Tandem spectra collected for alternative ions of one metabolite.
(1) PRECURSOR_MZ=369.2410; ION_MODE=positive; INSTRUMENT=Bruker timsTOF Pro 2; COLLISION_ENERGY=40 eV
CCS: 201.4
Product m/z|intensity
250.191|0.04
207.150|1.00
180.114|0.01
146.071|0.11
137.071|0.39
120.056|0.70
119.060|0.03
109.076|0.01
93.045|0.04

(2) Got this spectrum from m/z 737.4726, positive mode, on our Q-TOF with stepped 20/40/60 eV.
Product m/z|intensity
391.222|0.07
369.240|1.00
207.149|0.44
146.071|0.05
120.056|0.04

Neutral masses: 368.2337 from 369.2410 as [M+H]+, 368.2327 from 737.4726 as [2M+H]+.
1. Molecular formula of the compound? C20H28N6O
2. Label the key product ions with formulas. from the [2M+H]+ precursor, 369.240 C20H29N6O+, 207.149 C12H19N2O+, 146.071 C8H8N3+, 120.056 C6H6N3+
3. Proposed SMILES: CC(C)CCn1ncc(C(=O)NC(C)c2nnc3ccccn23)c1C(C)C
